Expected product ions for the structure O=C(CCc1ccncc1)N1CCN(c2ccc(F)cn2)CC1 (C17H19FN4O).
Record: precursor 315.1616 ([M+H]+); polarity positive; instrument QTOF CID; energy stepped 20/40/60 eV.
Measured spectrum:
77.039 (5), 78.034 (4, C5H4N+), 96.025 (5, C5H3FN+), 106.066 (72, C7H8N+), 134.060 (5, C8H8NO+), 139.067 (48, C7H8FN2+), 182.109 (23, C9H13FN3+), 315.162 (100, C17H20FN4O+)
